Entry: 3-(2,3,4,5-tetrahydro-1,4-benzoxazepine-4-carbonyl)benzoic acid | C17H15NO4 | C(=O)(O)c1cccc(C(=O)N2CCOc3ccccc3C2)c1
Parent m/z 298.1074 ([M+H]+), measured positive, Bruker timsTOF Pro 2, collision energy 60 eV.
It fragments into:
Abundant | 149.025 [C8H5O3+]	121.029 [C7H5O2+]
Less abundant | 148.040 [C8H6NO2+]	103.019 [C7H3O+]	93.034 [C6H5O+]	77.040 [C6H5+]	75.024 [C6H3+]	65.040 [C5H5+]
